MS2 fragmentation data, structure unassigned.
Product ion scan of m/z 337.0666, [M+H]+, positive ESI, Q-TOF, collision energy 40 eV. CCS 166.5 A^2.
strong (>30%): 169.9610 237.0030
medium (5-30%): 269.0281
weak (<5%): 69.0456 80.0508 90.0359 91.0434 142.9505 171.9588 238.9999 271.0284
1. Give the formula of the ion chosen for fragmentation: C14H18BrN4O+
2. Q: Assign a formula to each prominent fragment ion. 269.0281 C11H14BrN2O+, 237.0030 C10H10BrN2+, 169.9610 C6H5BrN+
3. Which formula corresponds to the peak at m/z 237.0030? C10H10BrN2+
4. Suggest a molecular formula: C14H17BrN4O
5. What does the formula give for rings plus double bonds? 8
6. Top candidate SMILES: COC1CC(c2ncc[nH]2)N(Cc2cncc(Br)c2)C1
